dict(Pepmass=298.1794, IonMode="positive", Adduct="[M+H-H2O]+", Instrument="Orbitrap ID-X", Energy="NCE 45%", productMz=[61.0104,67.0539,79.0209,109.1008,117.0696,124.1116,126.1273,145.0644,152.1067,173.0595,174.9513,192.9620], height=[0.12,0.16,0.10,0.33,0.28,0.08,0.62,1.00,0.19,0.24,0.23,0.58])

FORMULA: C19H25NO3
GROUPS: carboxylic acid; amide; benzene ring; pyrrolidine
NAME: Mitiglinide
SMILES: c1cccc(CC(CC(=O)N2CC3CCCCC3C2)C(=O)O)c1
